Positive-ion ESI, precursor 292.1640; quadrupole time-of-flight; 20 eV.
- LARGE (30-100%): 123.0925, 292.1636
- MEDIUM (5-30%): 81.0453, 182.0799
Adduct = [M+H]+
Neutral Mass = 291.1558
Precursor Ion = C13H21F3N3O+
Fragments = 182.0799 C7H11F3NO+
Formula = C13H20F3N3O
Rdbe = 4
Groups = alcohol, tertiary amine, piperidine, imidazole, trifluoromethyl
Smiles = CC(C)n1ccnc1CN1CCC(O)(C(F)(F)F)CC1
